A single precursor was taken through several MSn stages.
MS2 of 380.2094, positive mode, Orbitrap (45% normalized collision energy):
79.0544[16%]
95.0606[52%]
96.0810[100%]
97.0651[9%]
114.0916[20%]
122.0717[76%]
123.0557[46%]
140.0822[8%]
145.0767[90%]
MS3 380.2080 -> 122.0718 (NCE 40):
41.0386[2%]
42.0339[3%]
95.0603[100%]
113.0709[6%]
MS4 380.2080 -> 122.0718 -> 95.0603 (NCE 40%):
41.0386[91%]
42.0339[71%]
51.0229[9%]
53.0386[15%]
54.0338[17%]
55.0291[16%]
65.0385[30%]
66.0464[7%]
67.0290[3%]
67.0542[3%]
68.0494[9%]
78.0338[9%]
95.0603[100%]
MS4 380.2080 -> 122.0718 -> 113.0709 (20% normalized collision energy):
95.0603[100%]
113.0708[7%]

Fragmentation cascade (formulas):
C21H26N5O2+ -(C15H18N2O2)-> C6H8N3+ -(CHN)-> C5H7N2+
Question: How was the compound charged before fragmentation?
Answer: [M+H]+
Question: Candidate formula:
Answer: C21H25N5O2
Question: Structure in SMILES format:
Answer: Cc1cc(CC(=O)NC2CC(Cn3ccnc3-c3ccccc3)CC2O)n[nH]1
